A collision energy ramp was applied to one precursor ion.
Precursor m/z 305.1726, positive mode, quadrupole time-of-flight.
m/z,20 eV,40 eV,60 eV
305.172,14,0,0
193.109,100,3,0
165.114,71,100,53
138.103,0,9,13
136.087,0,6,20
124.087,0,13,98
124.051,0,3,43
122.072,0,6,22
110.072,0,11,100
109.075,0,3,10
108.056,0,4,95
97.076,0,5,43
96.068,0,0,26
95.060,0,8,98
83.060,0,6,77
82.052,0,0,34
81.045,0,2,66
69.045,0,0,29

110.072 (C5H8N3+) becomes the base peak at high energy, while 193.109 (C9H13N4O+) holds that role at low energy.
Which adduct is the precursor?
[M+H]+
What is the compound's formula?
C14H20N6O2
Structure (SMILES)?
CCCc1noc(CN2CCN(c3cnn(C)c3)C(=O)C2)n1
